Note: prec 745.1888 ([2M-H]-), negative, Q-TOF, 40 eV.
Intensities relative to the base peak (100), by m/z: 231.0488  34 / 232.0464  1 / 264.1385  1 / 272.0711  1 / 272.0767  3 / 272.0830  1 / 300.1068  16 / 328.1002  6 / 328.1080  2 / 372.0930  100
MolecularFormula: C19H19NO5S. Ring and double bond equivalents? 11. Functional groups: carboxylic acid; amide; sulfone; benzene ring; pyrrolidine. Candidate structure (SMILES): O=C(O)C1CCCN1C(=O)c1ccc(S(=O)(=O)Cc2ccccc2)cc1.
